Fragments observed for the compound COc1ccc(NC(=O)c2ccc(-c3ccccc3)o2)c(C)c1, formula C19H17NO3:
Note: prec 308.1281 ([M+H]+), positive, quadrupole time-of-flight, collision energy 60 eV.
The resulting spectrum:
mz = 77.039 rel_int = 21 ann = C6H5+
mz = 89.039 rel_int = 44 ann = C7H5+
mz = 91.054 rel_int = 38 ann = C7H7+
mz = 93.058 rel_int = 125 ann = C6H7N+
mz = 115.055 rel_int = 999 ann = C9H7+
mz = 121.052 rel_int = 31 ann = C7H7NO+
mz = 136.076 rel_int = 63 ann = C8H10NO+
mz = 171.044 rel_int = 39 ann = C11H7O2+
